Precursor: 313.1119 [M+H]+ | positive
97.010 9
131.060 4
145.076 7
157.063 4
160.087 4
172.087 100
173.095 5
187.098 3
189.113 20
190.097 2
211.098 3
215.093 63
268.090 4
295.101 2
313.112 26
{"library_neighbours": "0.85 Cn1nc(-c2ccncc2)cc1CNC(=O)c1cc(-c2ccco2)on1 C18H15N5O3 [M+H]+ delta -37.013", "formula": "C16H16N4OS", "groups": "amide, pyridine, thiophene, pyrazole", "smiles": "Cn1cc(-c2cncc(CNC(=O)Cc3ccsc3)c2)cn1", "instrument": "Orbitrap ID-X", "collision_energy": "45% (normalized)"}
